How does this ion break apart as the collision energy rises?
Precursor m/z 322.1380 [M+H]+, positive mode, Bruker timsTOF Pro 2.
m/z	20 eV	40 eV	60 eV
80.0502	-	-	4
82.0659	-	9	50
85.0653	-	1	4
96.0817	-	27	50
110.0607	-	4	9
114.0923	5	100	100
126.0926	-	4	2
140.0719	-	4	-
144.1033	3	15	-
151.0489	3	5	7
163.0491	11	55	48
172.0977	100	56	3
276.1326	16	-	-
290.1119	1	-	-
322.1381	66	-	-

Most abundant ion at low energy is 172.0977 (C8H14NO3+); at high energy it is 114.0923 (C6H12NO+).
fragments: 276.1326 C12H17F3N3O+; 172.0977 C8H14NO3+; 144.1033 C7H14NO2+; 114.0923 C6H12NO+; 96.0817 C6H10N+; 82.0659 C5H8N+
formula: C13H18F3N3O3
smiles: c1(CN2CCCC2(COC)C(=O)O)nccn1CC(F)(F)F
